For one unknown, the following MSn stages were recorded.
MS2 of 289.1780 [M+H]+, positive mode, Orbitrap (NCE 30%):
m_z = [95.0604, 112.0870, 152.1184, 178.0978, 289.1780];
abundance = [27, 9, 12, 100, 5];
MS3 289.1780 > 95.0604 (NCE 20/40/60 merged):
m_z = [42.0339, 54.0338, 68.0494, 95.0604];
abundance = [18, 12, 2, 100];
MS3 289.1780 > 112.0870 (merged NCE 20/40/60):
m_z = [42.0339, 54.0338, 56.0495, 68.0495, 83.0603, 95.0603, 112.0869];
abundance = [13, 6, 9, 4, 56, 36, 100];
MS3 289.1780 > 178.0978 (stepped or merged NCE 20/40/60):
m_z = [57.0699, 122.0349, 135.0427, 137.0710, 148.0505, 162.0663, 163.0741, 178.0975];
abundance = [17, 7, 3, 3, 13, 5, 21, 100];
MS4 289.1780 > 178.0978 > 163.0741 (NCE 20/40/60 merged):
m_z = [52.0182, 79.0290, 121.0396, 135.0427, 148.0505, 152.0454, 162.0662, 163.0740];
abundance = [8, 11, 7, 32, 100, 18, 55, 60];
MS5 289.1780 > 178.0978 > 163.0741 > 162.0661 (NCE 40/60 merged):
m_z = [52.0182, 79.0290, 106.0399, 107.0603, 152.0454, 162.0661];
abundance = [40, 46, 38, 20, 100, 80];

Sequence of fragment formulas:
C14H21N6O+ -(C9H14N4O)-> C5H7N2+
C14H21N6O+ -(C9H11N3O)-> C5H10N3+
C14H21N6O+ -(C5H9N3)-> C9H12N3O+ -(CH3)-> C8H9N3O+ -(H)-> C8H8N3O+
1. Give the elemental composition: C14H20N6O
2. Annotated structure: Cn1cc(CNC(=O)Nc2cnc(C(C)(C)C)nc2)cn1
